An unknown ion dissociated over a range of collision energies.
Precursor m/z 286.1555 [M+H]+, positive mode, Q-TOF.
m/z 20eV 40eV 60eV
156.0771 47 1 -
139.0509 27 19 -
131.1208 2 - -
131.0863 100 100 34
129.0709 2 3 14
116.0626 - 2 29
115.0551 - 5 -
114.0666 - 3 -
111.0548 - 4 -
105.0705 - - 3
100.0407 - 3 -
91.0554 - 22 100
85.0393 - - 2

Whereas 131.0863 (C10H11+) is the most intense fragment under gentle conditions, 91.0554 (C7H7+) prevails under harsh ones.
FRAGMENTS: 156.0771 C6H10N3O2+, 139.0509 C6H7N2O2+, 131.0863 C10H11+, 129.0709 C10H9+, 116.0626 C9H8+, 91.0554 C7H7+
FORMULA: C16H19N3O2
SMILES: Cc1nnc(CCC(=O)NC2CCCc3ccccc32)o1
NAME: 3-(5-methyl-1,3,4-oxadiazol-2-yl)-N-[(1R)-1,2,3,4-tetrahydronaphthalen-1-yl]propanamide
